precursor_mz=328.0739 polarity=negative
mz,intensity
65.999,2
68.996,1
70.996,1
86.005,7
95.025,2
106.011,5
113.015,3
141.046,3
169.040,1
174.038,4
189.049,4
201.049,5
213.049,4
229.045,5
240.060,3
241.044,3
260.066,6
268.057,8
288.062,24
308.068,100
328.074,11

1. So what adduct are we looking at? [M-H]-
2. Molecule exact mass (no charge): 329.0810
3. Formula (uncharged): C14H14F3N3OS
4. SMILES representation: Cc1csc(-c2cccc(NCC(=O)NCC(F)(F)F)c2)n1
5. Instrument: Bruker timsTOF Pro 2
6. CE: 20/40/60 eV combined
7. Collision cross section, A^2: 180.2
